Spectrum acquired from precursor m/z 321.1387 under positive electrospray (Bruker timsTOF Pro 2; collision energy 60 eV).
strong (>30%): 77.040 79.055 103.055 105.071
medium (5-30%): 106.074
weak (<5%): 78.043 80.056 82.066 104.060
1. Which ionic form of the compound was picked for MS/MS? [M+H]+
2. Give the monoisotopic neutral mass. 320.1307
3. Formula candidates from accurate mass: C15H20N4O2S (+2.3 ppm), C14H24O6S (+6.4 ppm), C9H20ClF3N6O (-7.8 ppm), C13H19F3N4S (+9.9 ppm); 50 CHNOPSFCl formulas within 10 ppm
4. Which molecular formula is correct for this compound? C15H20N4O2S
5. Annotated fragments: 105.071 C8H9+, 103.055 C8H7+, 82.066 C5H8N+, 77.040 C6H5+
6. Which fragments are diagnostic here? 77.040 = phenyl
7. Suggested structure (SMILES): Cc1ccc(C)c(S(=O)(=O)N2CCCC(n3ccnn3)C2)c1
